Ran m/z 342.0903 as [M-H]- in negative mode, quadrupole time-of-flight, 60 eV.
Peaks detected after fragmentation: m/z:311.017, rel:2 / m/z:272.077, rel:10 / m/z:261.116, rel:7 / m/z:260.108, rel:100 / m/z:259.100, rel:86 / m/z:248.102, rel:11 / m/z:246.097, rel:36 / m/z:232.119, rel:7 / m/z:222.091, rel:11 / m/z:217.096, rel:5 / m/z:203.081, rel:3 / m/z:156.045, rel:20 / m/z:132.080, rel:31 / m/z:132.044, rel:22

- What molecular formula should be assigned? C19H18ClNO3
- Give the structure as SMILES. Cc1cc(Cl)c(C(=O)Nc2ccc(C3CC3C(=O)O)cc2)cc1C
- Record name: rac-(1R,2R)-2-[4-(2-chloro-4,5-dimethylbenzamido)phenyl]cyclopropane-1-carboxylic acid
